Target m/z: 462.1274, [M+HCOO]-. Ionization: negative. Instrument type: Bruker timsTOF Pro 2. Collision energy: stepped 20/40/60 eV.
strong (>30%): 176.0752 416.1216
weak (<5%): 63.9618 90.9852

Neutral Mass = 417.1289
Candidate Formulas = C18H25ClFN3O3S (+0.7 ppm), C18H23Cl2F2N5 (-1.6 ppm), C16H29Cl2NO7 (-7.0 ppm), C29H17F2N (-8.9 ppm); 176 CHNOPSFCl formulas within 10 ppm
Formula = C18H25ClFN3O3S
Precursor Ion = C19H26ClFN3O5S-
Neutral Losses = CH2O2 (formic acid from the adduct) to 416.1216
Smiles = CC1(C)CCN(C(=O)NC2CCN(c3ccc(Cl)c(F)c3)C2)CCS1(=O)=O
